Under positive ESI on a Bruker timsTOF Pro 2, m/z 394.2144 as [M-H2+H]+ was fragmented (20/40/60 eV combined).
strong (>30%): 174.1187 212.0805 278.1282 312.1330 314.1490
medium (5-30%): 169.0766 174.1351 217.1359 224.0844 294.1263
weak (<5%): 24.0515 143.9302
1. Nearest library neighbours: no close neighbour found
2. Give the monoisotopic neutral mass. 395.2209
3. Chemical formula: C23H29N3O3
4. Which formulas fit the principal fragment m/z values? 314.1490 C17H20N3O3+; 278.1282 C17H16N3O+; 212.0805 C12H10N3O+
5. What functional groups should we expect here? amide; alcohol; aniline nitrogen; benzene ring; pyridine; piperidine
6. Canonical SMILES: O=C(Nc1ccccc1N1CCC(O)CC1)c1ccnc(OC2CCCCC2)c1
7. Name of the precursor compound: 2-(cyclohexyloxy)-N-[2-(4-hydroxypiperidin-1-yl)phenyl]pyridine-4-carboxamide
